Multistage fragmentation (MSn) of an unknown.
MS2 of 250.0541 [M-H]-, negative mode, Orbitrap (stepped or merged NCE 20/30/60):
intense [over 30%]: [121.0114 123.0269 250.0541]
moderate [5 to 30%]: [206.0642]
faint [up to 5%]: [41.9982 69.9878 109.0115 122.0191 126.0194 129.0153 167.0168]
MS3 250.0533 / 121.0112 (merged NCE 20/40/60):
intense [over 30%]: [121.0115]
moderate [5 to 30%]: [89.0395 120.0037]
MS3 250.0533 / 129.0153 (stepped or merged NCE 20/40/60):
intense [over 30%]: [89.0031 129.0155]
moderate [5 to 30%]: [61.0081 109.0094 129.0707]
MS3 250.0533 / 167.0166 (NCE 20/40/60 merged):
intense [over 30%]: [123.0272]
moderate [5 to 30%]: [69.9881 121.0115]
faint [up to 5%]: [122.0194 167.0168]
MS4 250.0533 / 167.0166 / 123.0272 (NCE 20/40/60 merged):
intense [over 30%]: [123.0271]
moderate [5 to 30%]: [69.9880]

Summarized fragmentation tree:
C12H12NO3S-, minus C5H7NO3 gives C7H5S-
1. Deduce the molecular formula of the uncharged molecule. C12H13NO3S
2. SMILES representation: O=C(NC1(C(=O)O)CC1)c1cc2c(s1)CCC2
